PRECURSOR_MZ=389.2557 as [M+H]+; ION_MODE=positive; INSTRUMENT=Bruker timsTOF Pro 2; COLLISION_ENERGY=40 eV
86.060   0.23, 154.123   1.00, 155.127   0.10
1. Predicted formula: C21H32N4O3
2. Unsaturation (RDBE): 8
3. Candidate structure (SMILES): CN(C)c1ncccc1OC1CCN(C(=O)C2COCCN2CC2CCC2)C1
4. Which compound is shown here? 3-({1-[4-(cyclobutylmethyl)morpholine-3-carbonyl]pyrrolidin-3-yl}oxy)-N,N-dimethylpyridin-2-amine
